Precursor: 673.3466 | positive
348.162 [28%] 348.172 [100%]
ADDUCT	[2M+Na]+
FORMULA	C19H23N3O2
INSTRUMENT	Bruker timsTOF Pro 2
COLLISION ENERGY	40 eV
CCS	260.2
